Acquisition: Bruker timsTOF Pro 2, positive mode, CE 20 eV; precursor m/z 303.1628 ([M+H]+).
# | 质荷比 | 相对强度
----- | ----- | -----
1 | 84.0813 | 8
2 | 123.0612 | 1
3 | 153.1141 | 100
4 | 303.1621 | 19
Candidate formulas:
C14H24FN2O2P (-1.4 ppm), C16H19FN4O (+4.1 ppm), C9H16F2N10 (+9.2 ppm), C13H25F3O2S (+9.2 ppm); 22 CHNOPSFCl formulas within 10 ppm
What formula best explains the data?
C16H19FN4O
Precursor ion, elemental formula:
C16H20FN4O+
Do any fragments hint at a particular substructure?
84.0813 = tetrahydropyridinium (piperidine type)
Annotated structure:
O=C(CCc1cccc(F)c1)N1CCCCC1c1nc[nH]n1
